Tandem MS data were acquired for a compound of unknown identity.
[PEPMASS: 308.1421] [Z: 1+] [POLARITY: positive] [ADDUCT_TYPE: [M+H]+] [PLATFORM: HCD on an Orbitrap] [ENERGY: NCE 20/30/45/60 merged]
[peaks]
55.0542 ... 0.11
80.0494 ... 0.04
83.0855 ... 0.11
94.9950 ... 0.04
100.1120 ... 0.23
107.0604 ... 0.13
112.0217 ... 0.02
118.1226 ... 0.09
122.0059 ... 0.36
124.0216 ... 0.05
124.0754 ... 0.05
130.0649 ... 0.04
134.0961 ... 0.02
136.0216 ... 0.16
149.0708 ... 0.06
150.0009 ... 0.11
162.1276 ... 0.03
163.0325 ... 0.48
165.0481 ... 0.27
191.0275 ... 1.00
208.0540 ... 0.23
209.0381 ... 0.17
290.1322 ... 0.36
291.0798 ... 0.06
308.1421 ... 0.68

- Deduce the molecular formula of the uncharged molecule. C15H21N3O2S
- Can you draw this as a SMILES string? Cc1nc(-c2c[nH]c(C(=O)NC(C)(C)C(C)(C)O)c2)cs1
